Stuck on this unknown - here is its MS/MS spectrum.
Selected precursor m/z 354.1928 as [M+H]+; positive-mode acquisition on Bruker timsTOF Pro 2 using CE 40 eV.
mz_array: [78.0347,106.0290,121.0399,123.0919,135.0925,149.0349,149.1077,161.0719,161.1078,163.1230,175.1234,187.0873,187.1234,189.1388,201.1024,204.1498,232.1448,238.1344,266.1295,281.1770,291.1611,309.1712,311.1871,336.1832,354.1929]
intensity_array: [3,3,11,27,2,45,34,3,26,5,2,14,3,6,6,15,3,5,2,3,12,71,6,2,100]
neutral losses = CH3NO (formamide (or NH3 + CO)) to 309.1712
formula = C19H23N5O2
groups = amide; pyridine; piperidine; imidazole
smiles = NC(=O)c1ccc(C(=O)N2CCC(c3ncc4n3CCCC4)CC2)cn1
name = 5-(4-{5H,6H,7H,8H-imidazo[1,5-a]pyridin-3-yl}piperidine-1-carbonyl)pyridine-2-carboxamide
